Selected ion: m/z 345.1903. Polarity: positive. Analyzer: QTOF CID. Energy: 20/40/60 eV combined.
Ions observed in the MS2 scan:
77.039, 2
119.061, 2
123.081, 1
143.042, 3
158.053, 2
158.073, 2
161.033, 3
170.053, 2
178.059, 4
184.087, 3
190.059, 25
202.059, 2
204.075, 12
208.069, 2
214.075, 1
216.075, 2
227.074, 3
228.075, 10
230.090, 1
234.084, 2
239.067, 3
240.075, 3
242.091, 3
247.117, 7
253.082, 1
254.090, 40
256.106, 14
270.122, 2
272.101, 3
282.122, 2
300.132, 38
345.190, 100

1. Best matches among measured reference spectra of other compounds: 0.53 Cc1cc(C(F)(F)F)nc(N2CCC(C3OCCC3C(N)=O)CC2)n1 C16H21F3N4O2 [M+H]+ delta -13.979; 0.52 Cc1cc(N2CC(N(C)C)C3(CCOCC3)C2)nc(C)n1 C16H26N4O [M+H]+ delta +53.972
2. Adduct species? [M+H]+
3. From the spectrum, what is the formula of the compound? C16H23F3N4O
4. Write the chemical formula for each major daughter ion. 300.132 C14H17F3N3O+, 254.090 C12H11F3N3+, 190.059 C7H7F3N3+
5. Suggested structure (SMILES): c1(N2CC(N(C)C)C3(CCOCC3)C2)nc(C)cc(C(F)(F)F)n1
